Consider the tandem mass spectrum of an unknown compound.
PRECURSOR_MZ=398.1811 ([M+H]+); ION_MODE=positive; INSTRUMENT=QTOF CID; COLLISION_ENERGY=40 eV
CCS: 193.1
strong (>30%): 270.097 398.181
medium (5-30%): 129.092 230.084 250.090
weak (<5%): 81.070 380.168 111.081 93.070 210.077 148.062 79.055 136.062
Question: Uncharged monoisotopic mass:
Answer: 397.1726
Question: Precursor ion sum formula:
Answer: C18H23F3N5O2+
Question: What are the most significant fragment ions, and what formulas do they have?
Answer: 270.097 C11H11F3N5+; 250.090 C11H10F2N5+; 230.084 C11H9FN5+; 129.092 C7H13O2+; 81.070 C6H9+
Question: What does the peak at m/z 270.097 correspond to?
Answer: C11H11F3N5+
Question: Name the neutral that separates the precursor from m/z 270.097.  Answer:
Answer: C7H12O2
Question: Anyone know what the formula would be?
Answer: C18H22F3N5O2
Question: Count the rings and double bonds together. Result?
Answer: 9
Question: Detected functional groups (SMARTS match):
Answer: alcohol, aniline nitrogen, piperidine, pyrrolidine, imidazole, pyrimidine, trifluoromethyl
Question: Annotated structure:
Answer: OCC1(Cn2cnc3c(N4CC5CC5(C(F)(F)F)C4)ncnc32)CCOCC1
Question: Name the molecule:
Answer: [4-({6-[1-(trifluoromethyl)-3-azabicyclo[3.1.0]hexan-3-yl]-9H-purin-9-yl}methyl)oxan-4-yl]methanol
